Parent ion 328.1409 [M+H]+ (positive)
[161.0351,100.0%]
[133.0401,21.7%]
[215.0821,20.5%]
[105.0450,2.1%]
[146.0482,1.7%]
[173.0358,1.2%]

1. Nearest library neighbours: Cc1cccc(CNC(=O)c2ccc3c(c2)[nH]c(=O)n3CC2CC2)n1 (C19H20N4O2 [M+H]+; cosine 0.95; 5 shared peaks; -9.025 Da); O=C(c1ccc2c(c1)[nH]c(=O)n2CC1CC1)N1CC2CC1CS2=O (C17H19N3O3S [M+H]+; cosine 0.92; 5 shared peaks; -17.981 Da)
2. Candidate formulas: C9H23ClN7O2P (-1.0 ppm), C16H17N5O3 (+1.5 ppm), C15H21NO7 (+5.6 ppm), C13H23F2NO4S (+6.2 ppm); 41 CHNOPSFCl formulas within 10 ppm
3. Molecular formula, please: C16H17N5O3
4. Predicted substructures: amide; benzene ring; imidazole
5. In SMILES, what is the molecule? CN(Cc1ncon1)C(=O)c1ccc2c(c1)[nH]c(=O)n2CC1CC1
6. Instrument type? Bruker timsTOF Pro 2
7. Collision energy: 40 eV
8. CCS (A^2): 181.2
